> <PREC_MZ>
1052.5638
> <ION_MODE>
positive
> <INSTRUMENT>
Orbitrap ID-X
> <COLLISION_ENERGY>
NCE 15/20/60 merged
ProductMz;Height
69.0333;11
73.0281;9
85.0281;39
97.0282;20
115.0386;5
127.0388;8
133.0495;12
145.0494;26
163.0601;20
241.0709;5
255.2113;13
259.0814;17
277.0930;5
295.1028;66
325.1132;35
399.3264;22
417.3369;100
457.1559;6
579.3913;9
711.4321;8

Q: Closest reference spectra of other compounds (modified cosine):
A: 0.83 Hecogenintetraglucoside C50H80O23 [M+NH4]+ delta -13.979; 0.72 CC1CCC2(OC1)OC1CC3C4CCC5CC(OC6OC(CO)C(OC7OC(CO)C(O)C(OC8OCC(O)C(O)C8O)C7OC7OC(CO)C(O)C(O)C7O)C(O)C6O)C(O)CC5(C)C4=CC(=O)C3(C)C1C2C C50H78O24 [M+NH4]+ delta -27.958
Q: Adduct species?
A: [M+NH4]+
Q: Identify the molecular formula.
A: C50H82O22
Q: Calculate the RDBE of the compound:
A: 10
Q: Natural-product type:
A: Terpenoids / Steroids / Spirostane steroids
Q: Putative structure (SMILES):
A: CC1CCC2(OC1)OC1CC3C4CCC5CC(OC6OC(CO)C(OC7OC(COC8OCC(O)C(O)C8O)C(OC8OC(CO)C(O)C(O)C8O)C(O)C7O)C(O)C6O)CCC5(C)C4CCC3(C)C1C2C
Q: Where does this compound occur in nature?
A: Asparagus filicinus
